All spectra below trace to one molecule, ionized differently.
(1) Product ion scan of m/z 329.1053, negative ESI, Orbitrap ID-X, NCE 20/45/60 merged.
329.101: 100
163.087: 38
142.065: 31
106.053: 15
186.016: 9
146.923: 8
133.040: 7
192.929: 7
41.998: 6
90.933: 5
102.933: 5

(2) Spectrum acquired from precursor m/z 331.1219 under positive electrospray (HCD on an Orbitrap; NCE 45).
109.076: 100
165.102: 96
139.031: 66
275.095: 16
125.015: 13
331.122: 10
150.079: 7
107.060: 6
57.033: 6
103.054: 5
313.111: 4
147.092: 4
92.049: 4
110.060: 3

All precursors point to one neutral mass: 330.1126 from 329.1053 as [M-H]-, 330.1146 from 331.1219 as [M+H]+.
1. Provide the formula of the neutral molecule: C18H19ClN2O2
2. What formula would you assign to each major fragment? from the [M-H]- precursor, 163.087 C9H11N2O-; 133.040 C7H5N2O-; 106.053 C6H6N2-; 41.998 CNO-
3. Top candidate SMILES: CCC(=O)Nc1ccc(NC(=O)CCc2ccccc2Cl)cc1
4. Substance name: 3-(2-chlorophenyl)-N-[4-(propionylamino)phenyl]propanamide
